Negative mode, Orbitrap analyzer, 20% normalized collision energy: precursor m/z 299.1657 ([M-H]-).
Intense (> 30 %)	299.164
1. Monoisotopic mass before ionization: 300.1725
2. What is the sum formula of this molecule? C19H24O3
3. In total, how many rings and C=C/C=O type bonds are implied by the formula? 8
